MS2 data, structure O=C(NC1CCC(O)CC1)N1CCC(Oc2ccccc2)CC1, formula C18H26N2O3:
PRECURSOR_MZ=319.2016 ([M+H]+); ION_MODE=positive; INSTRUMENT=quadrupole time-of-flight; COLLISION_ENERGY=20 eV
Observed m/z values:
[84.081] 14 C5H10N+,
[178.123] 100 C11H16NO+,
[204.103] 17 C12H14NO2+,
[225.160] 3 C12H21N2O2+,
[319.202] 38 C18H27N2O3+
